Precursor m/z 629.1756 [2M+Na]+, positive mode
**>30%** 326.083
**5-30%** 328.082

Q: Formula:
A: C16H17NO3S
Q: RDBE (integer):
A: 9
Q: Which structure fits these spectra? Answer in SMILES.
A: Cc1ccccc1CC(CNC(=O)c1ccsc1)C(=O)O
Q: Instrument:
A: Bruker timsTOF Pro 2
Q: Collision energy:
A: 40 eV
Q: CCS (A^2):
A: 244.7
